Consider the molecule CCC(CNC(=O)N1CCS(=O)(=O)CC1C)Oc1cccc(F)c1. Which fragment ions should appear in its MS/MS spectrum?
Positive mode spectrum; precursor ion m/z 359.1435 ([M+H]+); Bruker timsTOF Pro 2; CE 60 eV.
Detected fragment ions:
LARGE (over 30%): 150.059 [C5H12NO2S+]
MEDIUM (5 to 30%): 70.066 [C4H8N+]	71.074 [C4H9N+]	78.986 [CH3O2S+]	95.030 [C6H4F+]	105.002 [C3H5O2S+]	107.017 [C3H7O2S+]	113.040 [C6H6FO+]	125.040 [C7H6FO+]
SMALL (up to 5%): 97.046 [C6H6F+]
Ion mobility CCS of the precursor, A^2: 184.2
